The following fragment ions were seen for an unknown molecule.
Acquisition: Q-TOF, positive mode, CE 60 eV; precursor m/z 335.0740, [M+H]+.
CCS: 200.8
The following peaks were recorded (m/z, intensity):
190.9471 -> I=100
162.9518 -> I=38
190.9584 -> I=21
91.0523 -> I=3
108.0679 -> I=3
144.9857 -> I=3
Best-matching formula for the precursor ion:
C14H18Cl2FN2O2+
What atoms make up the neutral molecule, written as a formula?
C14H17Cl2FN2O2
Functional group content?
amide; alcohol; primary amine; benzene ring; piperidine; aryl fluoride; aryl chloride
Resolved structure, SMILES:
NCCC1(O)CCN(C(=O)c2cc(F)c(Cl)cc2Cl)CC1
Identified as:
4-(2-aminoethyl)-1-(2,4-dichloro-5-fluorobenzoyl)piperidin-4-ol
